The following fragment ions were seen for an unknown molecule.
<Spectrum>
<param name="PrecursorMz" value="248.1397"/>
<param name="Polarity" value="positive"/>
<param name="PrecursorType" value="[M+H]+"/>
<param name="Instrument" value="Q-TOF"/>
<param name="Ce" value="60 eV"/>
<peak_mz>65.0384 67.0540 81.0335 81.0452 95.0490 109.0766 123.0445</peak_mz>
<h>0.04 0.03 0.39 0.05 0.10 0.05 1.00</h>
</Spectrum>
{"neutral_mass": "247.1321", "precursor_ion": "C13H18N3O2+", "fragments": "123.0445 C7H7O2+; 109.0766 C6H9N2+; 95.0490 C6H7O+; 81.0452 C4H5N2+; 81.0335 C5H5O+; 65.0384 C5H5+", "formula": "C13H17N3O2", "rdbe": "7", "groups": "amide, furan, pyrazole", "name": "2,5-dimethyl-N-[3-(1H-pyrazol-1-yl)propyl]furan-3-carboxamide", "smiles": "Cc1cc(C(=O)NCCCn2cccn2)c(C)o1"}
